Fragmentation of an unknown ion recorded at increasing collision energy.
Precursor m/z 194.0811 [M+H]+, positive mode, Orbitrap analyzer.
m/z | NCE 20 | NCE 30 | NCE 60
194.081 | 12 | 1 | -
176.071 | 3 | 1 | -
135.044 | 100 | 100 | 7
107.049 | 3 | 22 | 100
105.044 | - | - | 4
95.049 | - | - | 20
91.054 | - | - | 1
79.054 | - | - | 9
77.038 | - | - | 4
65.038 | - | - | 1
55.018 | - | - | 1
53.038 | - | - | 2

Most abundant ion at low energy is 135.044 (C8H7O2+); at high energy it is 107.049 (C7H7O+).
Determine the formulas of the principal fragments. 135.044 C8H7O2+, 107.049 C7H7O+, 95.049 C6H7O+. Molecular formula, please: C10H11NO3. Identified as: 4-(acetamidomethyl)benzoic acid. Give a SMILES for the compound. CC(=O)NCc1ccc(C(=O)O)cc1.
